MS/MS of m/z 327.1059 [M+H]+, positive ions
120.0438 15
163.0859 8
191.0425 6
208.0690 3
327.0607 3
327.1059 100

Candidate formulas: C14H13F3N4O2 (-1.3 ppm), C10H19ClN4O6 (-2.1 ppm), C17H12F2N4O (+2.2 ppm), C15H17F2N2O2P (-2.9 ppm), C9H16F2N6O3S (+4.2 ppm); 35 CHNOPSFCl formulas within 5 ppm. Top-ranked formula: C14H13F3N4O2. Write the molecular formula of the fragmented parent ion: C14H14F3N4O2+. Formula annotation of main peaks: 191.0425 C7H6F3N2O+; 163.0859 C9H11N2O+; 120.0438 C7H6NO+. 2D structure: O=C(Cc1cccnc1)NCCn1nc(C(F)(F)F)ccc1=O. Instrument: Orbitrap ID-X. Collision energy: 20% (normalized).
